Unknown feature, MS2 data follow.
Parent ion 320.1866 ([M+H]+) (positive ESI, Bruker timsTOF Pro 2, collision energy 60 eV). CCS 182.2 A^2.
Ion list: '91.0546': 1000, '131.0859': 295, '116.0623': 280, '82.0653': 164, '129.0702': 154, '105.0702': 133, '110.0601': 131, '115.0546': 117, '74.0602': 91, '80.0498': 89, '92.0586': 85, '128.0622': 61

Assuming [M+H]+, subtracting the adduct gives 320.1866 - 1.0073 = 319.1793 Da for the neutral.
20 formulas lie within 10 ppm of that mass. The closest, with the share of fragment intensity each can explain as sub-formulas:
C19H21N5 -1.2 ppm, 88%
C18H25NO4 +3.0 ppm, 97%
C16H22FN5O -4.7 ppm, 97%
C18H26ClN3 -6.9 ppm, 88%
C19H26FNS +7.3 ppm, 88%
Fragment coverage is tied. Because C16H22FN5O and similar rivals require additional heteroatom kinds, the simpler C18H25NO4 is chosen (+3.0 ppm; RDBE 7).
Peak-by-peak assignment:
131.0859 C10H11+, loss of C8H15NO4
129.0702 C10H9+, loss of C8H17NO4
116.0623 C9H8+, loss of C9H18NO4
91.0546 C7H7+, loss of C11H19NO4; benzyl/tropylium
82.0653 C5H8N+, loss of C13H18O4
Bond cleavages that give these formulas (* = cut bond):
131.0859 *c1ccc2c(c1)CCCC2
129.0702 *c1ccc2c(c1)CCCC2
Taken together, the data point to COC1CC(CO)N(C(=O)COc2ccc3c(c2)CCCC3)C1 (C18H25NO4).
